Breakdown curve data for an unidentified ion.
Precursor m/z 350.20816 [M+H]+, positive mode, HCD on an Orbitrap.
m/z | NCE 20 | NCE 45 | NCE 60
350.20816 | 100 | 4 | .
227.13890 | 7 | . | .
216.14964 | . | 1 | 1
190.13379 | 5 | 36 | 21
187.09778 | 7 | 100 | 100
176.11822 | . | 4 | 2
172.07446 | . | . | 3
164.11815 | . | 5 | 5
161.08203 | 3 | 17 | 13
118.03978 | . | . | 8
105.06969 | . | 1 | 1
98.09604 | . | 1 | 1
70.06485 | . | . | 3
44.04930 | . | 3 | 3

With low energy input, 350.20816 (C19H24N7+) is the prominent product ion; with high energy input, 187.09778 (C10H11N4+) is.
Fragments: 190.13379 C11H16N3+, 187.09778 C10H11N4+, 161.08203 C8H9N4+
Formula: C19H23N7
Smiles: Cc1nc(C2CC2)nc(N2CCN(c3ncnc4[nH]ccc34)CC2)c1C
